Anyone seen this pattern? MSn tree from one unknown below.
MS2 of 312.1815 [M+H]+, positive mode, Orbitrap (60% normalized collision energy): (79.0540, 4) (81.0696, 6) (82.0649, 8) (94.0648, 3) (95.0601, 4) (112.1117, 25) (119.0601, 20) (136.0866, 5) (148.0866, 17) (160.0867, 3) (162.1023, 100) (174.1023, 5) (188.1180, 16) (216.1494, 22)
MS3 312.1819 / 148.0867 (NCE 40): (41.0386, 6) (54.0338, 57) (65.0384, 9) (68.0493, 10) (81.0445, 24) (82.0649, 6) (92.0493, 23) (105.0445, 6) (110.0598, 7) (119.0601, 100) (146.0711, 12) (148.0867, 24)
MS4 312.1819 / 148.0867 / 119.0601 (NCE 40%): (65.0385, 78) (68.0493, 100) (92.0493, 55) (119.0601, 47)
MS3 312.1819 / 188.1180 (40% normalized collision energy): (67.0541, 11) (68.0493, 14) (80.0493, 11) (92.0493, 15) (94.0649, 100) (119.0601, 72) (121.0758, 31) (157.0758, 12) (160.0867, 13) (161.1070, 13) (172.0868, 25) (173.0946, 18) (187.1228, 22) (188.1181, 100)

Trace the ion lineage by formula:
C17H22N5O+, minus C9H12N2O gives C8H10N3+, minus CH3N gives C7H7N2+
C17H22N5O+, minus C6H8N2O gives C11H14N3+
1. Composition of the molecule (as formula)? C17H21N5O
2. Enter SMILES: n1cccnc1OCC1CCCN(c2ccnc(C3CC3)n2)C1
